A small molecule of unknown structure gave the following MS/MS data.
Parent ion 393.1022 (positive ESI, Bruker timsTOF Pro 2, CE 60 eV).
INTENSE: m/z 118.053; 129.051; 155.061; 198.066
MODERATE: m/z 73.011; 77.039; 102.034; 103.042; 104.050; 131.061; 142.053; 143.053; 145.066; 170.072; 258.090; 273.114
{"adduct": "[M+H]+", "precursor_ion": "C20H17N4O3S+", "diagnostic_ions": "77.039 = phenyl", "formula": "C20H16N4O3S", "rdbe": "15", "groups": "carboxylic acid; thioether; benzene ring; pyrimidine", "smiles": "CC(SCC(=O)O)c1nc2ccccc2c2nc(=O)c(-c3ccccc3)nn12"}
